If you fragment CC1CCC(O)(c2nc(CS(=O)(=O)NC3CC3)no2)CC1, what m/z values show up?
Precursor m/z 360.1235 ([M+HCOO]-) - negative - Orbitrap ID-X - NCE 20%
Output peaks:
strong (>30%): 250.1552 159.0226
medium (5-30%): 103.9806 41.9980 314.1171 180.1021
